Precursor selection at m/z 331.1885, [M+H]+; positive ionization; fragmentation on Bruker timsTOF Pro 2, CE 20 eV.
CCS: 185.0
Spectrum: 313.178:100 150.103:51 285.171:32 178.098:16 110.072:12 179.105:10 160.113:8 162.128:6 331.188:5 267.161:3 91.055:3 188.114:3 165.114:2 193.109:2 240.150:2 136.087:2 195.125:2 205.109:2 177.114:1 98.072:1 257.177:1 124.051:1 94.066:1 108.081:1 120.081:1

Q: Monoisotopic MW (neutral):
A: 330.1804
Q: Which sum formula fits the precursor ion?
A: C16H23N6O2+
Q: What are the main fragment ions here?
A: 313.178 C16H21N6O+; 178.098 C9H12N3O+; 150.103 C8H12N3+; 110.072 C5H8N3+
Q: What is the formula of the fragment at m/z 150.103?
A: C8H12N3+
Q: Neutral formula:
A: C16H22N6O2
Q: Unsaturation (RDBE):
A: 9
Q: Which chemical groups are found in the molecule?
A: lactam, alcohol, pyrazole
Q: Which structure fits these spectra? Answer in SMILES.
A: Cn1ccc(N2CCCC(n3cc(CC(O)C4CC4)nn3)C2=O)n1
